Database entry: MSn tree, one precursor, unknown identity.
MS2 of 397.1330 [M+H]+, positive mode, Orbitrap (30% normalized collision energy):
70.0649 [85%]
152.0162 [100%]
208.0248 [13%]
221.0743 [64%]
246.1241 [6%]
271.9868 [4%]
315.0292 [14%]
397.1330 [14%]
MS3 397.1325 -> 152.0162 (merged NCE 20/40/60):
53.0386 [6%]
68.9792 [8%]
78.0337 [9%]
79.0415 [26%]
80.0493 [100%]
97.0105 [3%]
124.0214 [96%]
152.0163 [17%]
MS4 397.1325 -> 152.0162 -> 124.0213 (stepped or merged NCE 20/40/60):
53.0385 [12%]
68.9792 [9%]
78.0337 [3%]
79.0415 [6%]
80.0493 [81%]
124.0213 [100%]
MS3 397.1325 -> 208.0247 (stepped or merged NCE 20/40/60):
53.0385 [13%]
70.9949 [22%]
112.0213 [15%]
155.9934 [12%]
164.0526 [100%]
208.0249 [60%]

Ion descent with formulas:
C20H21N4O3S+ -(C13H15N3O2)-> C7H6NOS+ -(CO)-> C6H6NS+
formula	C20H20N4O3S
name	1-{2-[3-(2-METHOXYPHENYL)-1,2,4-OXADIAZOL-5-YL]PYRROLIDIN-1-YL}-2-(PYRIDIN-4-YLSULFANYL)ETHAN-1-ONE
smiles	COc1ccccc1-c1noc(C2CCCN2C(=O)CSc2ccncc2)n1
